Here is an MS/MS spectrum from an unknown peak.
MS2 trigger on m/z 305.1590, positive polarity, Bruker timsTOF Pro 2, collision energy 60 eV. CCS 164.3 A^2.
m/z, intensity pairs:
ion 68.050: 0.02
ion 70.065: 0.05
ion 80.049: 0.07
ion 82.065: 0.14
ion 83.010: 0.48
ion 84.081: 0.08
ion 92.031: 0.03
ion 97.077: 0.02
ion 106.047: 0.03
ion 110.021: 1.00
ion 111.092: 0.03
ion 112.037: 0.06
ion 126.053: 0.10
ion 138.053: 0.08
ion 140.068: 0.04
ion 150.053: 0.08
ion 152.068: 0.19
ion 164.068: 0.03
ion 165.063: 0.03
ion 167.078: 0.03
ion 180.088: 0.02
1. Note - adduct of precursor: [M+H]+
2. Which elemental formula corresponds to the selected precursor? C13H20F3N4O+
3. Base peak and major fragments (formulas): 152.068 C6H9F3N+, 150.053 C6H7F3N+, 138.053 C5H7F3N+, 126.053 C4H7F3N+, 110.021 C3H3F3N+, 84.081 C5H10N+, 83.010 C2H2F3+, 82.065 C5H8N+
4. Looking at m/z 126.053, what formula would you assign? C4H7F3N+
5. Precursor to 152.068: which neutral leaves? C7H11N3O
6. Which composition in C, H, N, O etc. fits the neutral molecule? C13H19F3N4O
7. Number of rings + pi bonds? 5
8. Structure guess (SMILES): FC(F)(F)CN1CCCN(Cc2noc(C3CC3)n2)CC1
